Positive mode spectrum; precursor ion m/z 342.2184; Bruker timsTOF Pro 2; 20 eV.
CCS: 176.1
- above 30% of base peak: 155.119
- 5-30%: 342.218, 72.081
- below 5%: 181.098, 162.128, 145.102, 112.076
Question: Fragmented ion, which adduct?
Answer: [M+H]+
Question: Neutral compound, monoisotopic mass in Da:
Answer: 341.2103
Question: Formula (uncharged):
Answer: C20H27N3O2
Question: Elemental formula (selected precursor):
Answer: C20H28N3O2+
Question: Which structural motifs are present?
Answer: lactam; urea; benzene ring
Question: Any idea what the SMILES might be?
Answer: O=C(NCCC1Cc2ccccc2C1)NCC1CC(=O)N(C2CC2)C1
